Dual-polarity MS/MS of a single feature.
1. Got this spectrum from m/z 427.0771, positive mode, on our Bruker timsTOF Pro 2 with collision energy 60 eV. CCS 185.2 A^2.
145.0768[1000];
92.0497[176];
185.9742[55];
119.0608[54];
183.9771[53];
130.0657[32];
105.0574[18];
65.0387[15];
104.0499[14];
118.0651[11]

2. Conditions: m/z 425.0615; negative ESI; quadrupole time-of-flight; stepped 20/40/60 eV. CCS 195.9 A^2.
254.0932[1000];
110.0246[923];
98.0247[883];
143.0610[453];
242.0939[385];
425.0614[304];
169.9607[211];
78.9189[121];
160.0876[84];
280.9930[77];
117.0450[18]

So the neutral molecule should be 426.0698 from 427.0771 as [M+H]+; 426.0688 from 425.0615 as [M-H]-.
FORMULA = C20H19BrN4O2
FRAGMENTS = from the [M+H]+ precursor, 183.9771 C7H7BrN+, 145.0768 C9H9N2+, 130.0657 C9H8N+, 119.0608 C7H7N2+, 92.0497 C6H6N+
SMILES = CC(NC(=O)C1CC(=O)N(c2ccccc2Br)C1)c1nc2ccccc2[nH]1
